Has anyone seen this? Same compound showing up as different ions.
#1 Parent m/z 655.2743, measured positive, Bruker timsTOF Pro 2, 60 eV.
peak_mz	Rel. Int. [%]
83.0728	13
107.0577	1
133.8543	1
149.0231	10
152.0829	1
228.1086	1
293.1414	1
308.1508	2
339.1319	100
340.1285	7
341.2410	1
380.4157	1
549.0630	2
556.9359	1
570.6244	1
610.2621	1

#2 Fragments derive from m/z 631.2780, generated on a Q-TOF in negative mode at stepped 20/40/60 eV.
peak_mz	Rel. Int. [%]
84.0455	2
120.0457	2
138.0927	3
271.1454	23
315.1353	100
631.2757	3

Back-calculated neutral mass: 316.1425 from 655.2743 as [2M+Na]+, 316.1426 from 631.2780 as [2M-H]-.
Question: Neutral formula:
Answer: C17H20N2O4
Question: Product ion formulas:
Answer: from the [2M+Na]+ precursor, 339.1319 C17H20N2NaO4+, 149.0231 C8H5O3+, 83.0728 C5H9N+
Question: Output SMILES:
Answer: O=C(O)c1cccc(C(=O)N2CCC(NC(=O)C3CC3)CC2)c1
